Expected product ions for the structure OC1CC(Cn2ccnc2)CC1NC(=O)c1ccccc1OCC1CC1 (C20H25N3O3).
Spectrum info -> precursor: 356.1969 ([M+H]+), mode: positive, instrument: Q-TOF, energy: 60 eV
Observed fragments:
Peak m/z	121.0291	69.0450	96.0815	123.0923	79.0546	77.0392	93.0340	81.0580	182.1294	133.0290	91.0552	81.0455	114.0920	97.0651	80.0497	138.0556	65.0391	107.0500	105.0344	94.0660
Abund	999	475	453	306	202	168	132	93	88	84	84	66	61	58	54	53	35	32	27	27
ion	C7H5O2+	C3H5N2+	C6H10N+	C7H11N2+	C6H7+	C6H5+	C6H5O+	C5H7N+	C9H16N3O+	C8H5O2+	C7H7+	C4H5N2+	C6H12NO+	C6H9O+	C5H6N+	C7H8NO2+	C5H5+	C7H7O+	C7H5O+	C6H8N+
